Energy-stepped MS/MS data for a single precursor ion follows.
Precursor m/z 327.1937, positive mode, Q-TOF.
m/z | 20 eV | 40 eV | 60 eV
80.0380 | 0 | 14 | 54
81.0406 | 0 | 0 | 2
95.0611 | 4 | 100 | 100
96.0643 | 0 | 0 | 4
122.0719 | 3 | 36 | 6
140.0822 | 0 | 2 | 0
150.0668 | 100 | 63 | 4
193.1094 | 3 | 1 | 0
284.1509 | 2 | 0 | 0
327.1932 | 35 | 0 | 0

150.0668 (C7H8N3O+) is most intense at low collision energy but is overtaken by 95.0611 (C5H7N2+) at high collision energy.
1. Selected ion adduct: [M+H]+
2. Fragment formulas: 150.0668 C7H8N3O+, 122.0719 C6H8N3+, 95.0611 C5H7N2+, 80.0380 C4H4N2+
3. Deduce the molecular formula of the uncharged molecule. C17H22N6O
4. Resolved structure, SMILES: c1nc(C(=O)N2CCN(Cc3ccncc3)CC2)cnc1N(C)C
